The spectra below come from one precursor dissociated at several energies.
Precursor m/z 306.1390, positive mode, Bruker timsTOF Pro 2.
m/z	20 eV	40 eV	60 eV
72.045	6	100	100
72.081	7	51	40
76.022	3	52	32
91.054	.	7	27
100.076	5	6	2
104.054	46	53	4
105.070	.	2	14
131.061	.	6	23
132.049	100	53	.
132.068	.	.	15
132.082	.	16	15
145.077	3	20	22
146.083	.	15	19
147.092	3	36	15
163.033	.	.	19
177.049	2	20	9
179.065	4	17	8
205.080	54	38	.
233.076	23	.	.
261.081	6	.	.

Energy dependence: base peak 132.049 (C5H10NOS+) at low CE -> 72.045 (C3H6NO+) at high CE.
What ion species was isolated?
[M+H]+
Formula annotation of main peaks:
132.049 C5H10NOS+; 105.070 C8H9+; 104.054 C4H10NS+; 91.054 C7H7+; 72.081 C4H10N+; 72.045 C3H6NO+
What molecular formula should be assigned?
C14H19N5OS
Structure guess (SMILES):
Cc1cccc(C)c1-n1nnnc1SC(C)C(=O)N(C)C
So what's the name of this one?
2-{[1-(2,6-dimethylphenyl)-1H-1,2,3,4-tetrazol-5-yl]sulfanyl}-N,N-dimethylpropanamide
